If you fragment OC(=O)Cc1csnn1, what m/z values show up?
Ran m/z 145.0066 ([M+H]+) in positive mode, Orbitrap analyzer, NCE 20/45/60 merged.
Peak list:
strong (>30%): 145.006 [C4H5N2O2S+] 58.995
medium (5-30%): 101.016 [C3H5N2S+] 74.006 68.013 59.990
weak (<5%): 42.034 57.987
